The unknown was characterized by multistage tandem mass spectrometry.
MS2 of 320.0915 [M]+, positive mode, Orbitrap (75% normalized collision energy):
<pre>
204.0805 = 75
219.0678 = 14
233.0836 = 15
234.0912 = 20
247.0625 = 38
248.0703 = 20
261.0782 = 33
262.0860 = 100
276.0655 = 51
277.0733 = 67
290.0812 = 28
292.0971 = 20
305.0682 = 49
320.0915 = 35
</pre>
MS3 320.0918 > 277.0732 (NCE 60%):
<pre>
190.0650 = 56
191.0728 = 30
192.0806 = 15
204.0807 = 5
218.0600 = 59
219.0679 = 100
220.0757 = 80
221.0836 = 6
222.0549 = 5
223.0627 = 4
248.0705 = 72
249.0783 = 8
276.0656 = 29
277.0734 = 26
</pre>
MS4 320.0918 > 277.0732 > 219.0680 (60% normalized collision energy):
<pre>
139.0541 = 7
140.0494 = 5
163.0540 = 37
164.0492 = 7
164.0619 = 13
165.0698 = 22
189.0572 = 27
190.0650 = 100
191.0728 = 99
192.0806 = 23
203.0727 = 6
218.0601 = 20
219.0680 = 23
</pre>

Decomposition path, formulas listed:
C19H14NO4+ -(C2H3O)-> C17H11NO3+ -(C2H2O2)-> C15H9NO+
FORMULA	C19H14NO4+
NP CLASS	Alkaloids > Tyrosine alkaloids > Protoberberine alkaloids
SMILES	c1c2c(cc3c1OCO3)-c1cc3cc4c(cc3c[n+]1CC2)OCO4
NAME	Pseudocoptisine
REPORTED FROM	Thalictrum przewalskii
